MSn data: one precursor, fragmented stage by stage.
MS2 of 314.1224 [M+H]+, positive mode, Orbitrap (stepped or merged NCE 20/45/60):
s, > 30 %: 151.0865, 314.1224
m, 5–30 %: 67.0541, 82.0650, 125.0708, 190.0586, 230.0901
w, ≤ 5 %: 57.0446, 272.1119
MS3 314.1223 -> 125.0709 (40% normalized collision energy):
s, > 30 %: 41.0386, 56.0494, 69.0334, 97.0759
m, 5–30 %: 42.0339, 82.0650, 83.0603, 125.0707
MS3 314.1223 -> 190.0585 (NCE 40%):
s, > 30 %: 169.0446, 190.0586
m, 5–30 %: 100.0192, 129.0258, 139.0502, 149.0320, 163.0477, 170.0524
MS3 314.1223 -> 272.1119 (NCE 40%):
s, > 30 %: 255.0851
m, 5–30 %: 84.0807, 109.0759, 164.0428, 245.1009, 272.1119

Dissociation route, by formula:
C13H15F3N5O+ -(C7H6F3N3)-> C6H9N2O+
C13H15F3N5O+ -(C6H8N2O)-> C7H7F3N3+
C13H15F3N5O+ -(C2H2O)-> C11H13F3N5+
Formula	C13H14F3N5O
Smiles	n1nc(C)oc1C1CCCN(c2nccc(C(F)(F)F)n2)C1
Name	2-[3-(5-methyl-1,3,4-oxadiazol-2-yl)piperidin-1-yl]-4-(trifluoromethyl)pyrimidine
